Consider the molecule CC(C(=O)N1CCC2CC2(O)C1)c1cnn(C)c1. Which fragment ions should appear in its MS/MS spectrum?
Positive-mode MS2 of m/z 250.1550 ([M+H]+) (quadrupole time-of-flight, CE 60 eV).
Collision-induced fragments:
# TALL, >30%
109.077 [C6H9N2+]
# MEDIUM, 5-30%
67.042 [C4H5N+] 68.050 [C4H6N+] 80.049 [C5H6N+] 82.065 [C5H8N+] 83.060 [C4H7N2+] 93.045 [C5H5N2+] 94.053 [C5H6N2+] 95.061 [C5H7N2+]
# SHORT, <5%
66.034 [C4H4N+] 77.038 [C6H5+] 78.034 [C5H4N+] 81.046 [C4H5N2+] 92.050 [C6H6N+] 94.065 [C6H8N+] 107.061 [C6H7N2+]
CCS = 163.0
